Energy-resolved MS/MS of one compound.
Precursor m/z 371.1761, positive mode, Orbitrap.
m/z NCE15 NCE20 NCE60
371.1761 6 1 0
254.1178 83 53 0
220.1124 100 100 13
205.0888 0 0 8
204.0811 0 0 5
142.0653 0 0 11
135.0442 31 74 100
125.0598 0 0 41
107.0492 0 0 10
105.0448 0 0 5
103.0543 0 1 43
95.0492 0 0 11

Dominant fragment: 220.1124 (C16H14N+) at low energy, 135.0442 (C8H7O2+) at high energy.
{"adduct": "[M+H]+", "fragments": "254.1178 C16H16NO2+; 220.1124 C16H14N+; 142.0653 C10H8N+; 135.0442 C8H7O2+; 103.0543 C8H7+; 95.0492 C6H7O+", "formula": "C24H22N2O2", "class": "Organoheterocyclic compounds > Indoles and derivatives", "smiles": "COc1cccc(C(=O)NCC(c2ccccc2)c2c[nH]c3ccccc23)c1"}
